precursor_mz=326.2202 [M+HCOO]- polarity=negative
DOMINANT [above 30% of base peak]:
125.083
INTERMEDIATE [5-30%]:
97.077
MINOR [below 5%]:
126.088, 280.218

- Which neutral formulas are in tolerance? C14H27N5O (+1.6 ppm), C11H28FN5O2 (-2.5 ppm)
- What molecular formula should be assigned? C14H27N5O
- Which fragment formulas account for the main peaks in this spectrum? 125.083 C5H9N4-
- What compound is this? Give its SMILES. CC(C(=O)NC(C)C(C)(C)C)n1nnnc1C(C)(C)C
- Instrument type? Bruker timsTOF Pro 2
- Collision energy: 40 eV
- Collision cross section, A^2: 177.1
